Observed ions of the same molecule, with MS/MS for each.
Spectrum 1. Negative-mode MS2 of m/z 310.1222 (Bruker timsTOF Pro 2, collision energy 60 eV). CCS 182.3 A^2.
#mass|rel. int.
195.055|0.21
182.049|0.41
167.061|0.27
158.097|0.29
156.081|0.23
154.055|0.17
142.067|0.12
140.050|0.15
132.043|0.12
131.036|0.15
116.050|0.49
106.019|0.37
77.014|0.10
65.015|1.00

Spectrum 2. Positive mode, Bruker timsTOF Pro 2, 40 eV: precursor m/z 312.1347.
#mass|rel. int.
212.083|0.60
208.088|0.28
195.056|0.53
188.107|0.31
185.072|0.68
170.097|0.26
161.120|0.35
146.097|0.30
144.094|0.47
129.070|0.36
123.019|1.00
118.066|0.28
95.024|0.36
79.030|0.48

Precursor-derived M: 311.1295 from 310.1222 as [M-H]-; 311.1274 from 312.1347 as [M+H]+.
{"formula": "C17H17N3O3", "fragments": "from the [M-H]- precursor, 182.049 C11H6N2O-; 158.097 C11H12N-; 156.081 C11H10N-; 116.050 C8H6N-; 106.019 C5H2N2O-", "smiles": "O=C(O)c1cnc(C(=O)N2CCCCCc3ccccc32)cn1"}
